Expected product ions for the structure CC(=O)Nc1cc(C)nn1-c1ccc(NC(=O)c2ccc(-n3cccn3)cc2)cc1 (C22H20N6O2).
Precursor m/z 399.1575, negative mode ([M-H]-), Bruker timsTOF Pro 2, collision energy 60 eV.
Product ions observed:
mz & relative abundance \\
133.040 & 673 \\
143.025 & 199 \\
143.061 & 999 \\
145.040 & 221 \\
172.054 & 200 \\
213.079 & 128 \\
289.106 & 123 \\
Collision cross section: 217.0
